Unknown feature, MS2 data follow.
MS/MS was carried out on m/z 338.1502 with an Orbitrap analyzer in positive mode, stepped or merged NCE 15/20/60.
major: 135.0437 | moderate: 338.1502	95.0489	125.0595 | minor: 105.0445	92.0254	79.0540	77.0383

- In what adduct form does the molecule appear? [M+H]+
- What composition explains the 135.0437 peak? C8H7O2+
- Substructure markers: 135.0437 = methylenedioxybenzyl or methoxybenzoyl
- Which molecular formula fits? C19H19N3O3
- Compute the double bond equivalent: 12
- What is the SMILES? COc1ccc(C(=O)Nc2nnc(Cc3ccc(C)cc3C)o2)cc1
